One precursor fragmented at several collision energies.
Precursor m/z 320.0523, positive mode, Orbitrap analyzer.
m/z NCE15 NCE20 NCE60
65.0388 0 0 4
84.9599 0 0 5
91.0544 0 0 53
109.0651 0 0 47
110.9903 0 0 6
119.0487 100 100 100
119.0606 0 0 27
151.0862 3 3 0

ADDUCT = [M+H]+
FRAGMENTS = 119.0606 C7H7N2+, 119.0487 C8H7O+, 91.0544 C7H7+
FORMULA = C14H13N3O2S2
SMILES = Cc1cccc(C(=O)NNC(=S)NC(=O)c2cccs2)c1
